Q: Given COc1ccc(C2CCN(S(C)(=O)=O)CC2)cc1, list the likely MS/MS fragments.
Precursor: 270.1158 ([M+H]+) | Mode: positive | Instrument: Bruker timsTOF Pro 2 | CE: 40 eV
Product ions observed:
68.0504 13 C4H6N+
82.0660 60 C5H8N+
83.0736 42 C5H9N+
84.0817 100 C5H10N+
91.0548 7 C7H7+
108.0123 20 C2H6NO2S+
121.0656 12 C8H9O+
147.0812 32 C10H11O+
148.0889 10 C10H12O+
159.0805 6 C11H11O+
161.0959 7 C11H13O+
162.0600 12 C6H12NO2S+
162.1046 8 C11H14O+
173.0970 6 C12H13O+
176.1078 7 C11H14NO+
190.1236 9 C12H16NO+
CCS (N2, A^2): 164.2
